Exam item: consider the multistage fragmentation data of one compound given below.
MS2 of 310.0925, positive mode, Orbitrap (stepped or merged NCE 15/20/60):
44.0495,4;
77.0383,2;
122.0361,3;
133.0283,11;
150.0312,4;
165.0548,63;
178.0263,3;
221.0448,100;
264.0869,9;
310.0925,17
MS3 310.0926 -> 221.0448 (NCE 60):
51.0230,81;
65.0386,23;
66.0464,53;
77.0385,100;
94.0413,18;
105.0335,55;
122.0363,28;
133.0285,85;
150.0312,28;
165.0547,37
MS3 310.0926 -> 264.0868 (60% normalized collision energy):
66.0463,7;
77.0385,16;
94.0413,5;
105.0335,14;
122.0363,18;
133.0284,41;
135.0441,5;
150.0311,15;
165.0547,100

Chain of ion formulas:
C14H16NO7+ -(C3H7NO2)-> C11H9O5+
C14H16NO7+ -(CH2O2)-> C13H14NO5+
adduct: [M+H]+
formula: C14H15NO7
smiles: COc1c(O)c(C)cc2oc(NC(C)C(=O)O)c(O)c(=O)c12
